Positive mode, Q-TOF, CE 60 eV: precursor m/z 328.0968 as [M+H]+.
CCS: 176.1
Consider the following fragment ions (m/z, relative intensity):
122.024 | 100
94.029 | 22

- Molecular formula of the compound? C13H17N3O5S
- For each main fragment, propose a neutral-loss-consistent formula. 122.024 C6H4NO2+; 94.029 C5H4NO+
- Which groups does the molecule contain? amide; sulfone; pyridine
- In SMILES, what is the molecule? CC(NC(=O)c1cccnc1O)C(=O)N1CCS(=O)(=O)CC1
- Identify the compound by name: N-[1-(1,1-dioxo-1lambda6-thiomorpholin-4-yl)-1-oxopropan-2-yl]-2-hydroxypyridine-3-carboxamide
